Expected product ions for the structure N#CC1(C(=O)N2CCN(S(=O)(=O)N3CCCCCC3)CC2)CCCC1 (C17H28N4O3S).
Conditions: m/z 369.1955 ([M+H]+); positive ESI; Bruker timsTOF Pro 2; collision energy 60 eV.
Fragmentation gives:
**Large [> 30 %]** 98.0969
**Medium [5–30 %]** 70.0654	83.0606	84.0689	84.0814	94.0657	96.0813	137.0719
CCS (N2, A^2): 177.3
